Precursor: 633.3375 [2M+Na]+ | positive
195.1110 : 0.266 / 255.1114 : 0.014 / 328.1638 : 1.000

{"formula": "C16H23N3O3", "smiles": "c1(C2CC2)cc[nH]c1C(=O)N1CCCC(O)(CC(=O)NC)C1", "name": "2-[1-(3-cyclopropyl-1H-pyrrole-2-carbonyl)-3-hydroxypiperidin-3-yl]-N-methylacetamide", "instrument": "Bruker timsTOF Pro 2", "collision_energy": "stepped 20/40/60 eV", "ccs": "242.0"}
